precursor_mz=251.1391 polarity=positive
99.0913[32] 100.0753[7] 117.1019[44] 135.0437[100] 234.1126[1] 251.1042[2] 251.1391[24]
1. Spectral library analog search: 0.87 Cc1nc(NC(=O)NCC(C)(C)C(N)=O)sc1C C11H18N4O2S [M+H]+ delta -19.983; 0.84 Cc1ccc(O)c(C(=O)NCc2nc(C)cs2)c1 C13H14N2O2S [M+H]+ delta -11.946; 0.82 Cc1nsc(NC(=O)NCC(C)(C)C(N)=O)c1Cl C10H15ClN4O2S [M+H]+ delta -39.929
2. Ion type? [M+H]+
3. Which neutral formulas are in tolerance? C13H18N2O3 (+0.3 ppm), C11H20F2N2S (+1.2 ppm), C8H19ClN6O (+3.7 ppm); 5 CHNOPSFCl formulas within 5 ppm
4. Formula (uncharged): C13H18N2O3
5. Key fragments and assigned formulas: 135.0437 C8H7O2+; 117.1019 C5H13N2O+; 100.0753 C5H10NO+; 99.0913 C5H11N2+
6. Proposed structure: Cc1cc(C(=O)NCCCCC(N)=O)ccc1O
7. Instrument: Orbitrap ID-X
8. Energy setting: 15% (normalized)
